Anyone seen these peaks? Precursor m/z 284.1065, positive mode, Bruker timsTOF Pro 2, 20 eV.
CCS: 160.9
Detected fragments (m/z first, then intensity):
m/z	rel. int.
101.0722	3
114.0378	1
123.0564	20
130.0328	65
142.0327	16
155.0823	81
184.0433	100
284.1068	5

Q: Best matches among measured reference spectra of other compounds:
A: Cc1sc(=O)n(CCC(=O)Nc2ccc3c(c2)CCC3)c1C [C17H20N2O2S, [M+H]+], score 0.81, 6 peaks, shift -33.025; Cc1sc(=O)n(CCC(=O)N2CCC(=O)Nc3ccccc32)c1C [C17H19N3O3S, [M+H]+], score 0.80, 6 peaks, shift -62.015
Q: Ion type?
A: [M+H]+
Q: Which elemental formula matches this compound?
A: C12H17N3O3S
Q: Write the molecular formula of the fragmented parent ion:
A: C12H18N3O3S+
Q: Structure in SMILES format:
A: COC(C)c1noc(CCn2c(C)c(C)sc2=O)n1
